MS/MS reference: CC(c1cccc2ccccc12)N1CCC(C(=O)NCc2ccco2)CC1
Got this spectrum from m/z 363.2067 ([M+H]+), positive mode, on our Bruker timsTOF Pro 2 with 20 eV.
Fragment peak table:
112.0763:7 155.0862:100 209.1292:48 363.2072:34
CCS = 190.2
